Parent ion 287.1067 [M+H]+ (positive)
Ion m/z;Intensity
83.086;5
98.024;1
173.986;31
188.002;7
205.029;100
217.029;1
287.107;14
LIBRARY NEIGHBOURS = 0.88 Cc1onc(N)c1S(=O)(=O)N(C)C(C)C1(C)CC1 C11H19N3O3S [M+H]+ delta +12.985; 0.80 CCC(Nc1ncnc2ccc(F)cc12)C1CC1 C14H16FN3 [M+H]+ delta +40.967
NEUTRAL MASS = 286.0987
FORMULA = C12H18N2O4S
PRECURSOR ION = C12H19N2O4S+
FRAGMENTS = 205.029 C6H9N2O4S+, 188.002 C6H6NO4S+, 173.986 C5H4NO4S+, 83.086 C6H11+
SMILES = CNS(=O)(=O)c1ccc(C(=O)NCC2(C)CCC2)o1
INSTRUMENT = Bruker timsTOF Pro 2
COLLISION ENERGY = 20 eV
CCS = 170.6
